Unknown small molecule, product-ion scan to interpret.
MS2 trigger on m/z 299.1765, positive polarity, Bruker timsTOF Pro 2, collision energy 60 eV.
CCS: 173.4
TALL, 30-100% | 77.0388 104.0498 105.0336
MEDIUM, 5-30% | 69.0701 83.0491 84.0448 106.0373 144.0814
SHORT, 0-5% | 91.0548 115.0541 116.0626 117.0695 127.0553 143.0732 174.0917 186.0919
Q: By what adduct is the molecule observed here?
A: [M+H]+
Q: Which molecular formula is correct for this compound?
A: C18H22N2O2
Q: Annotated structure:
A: Cc1oc(-c2ccccc2)nc1CCNC(=O)C(C)C1CC1
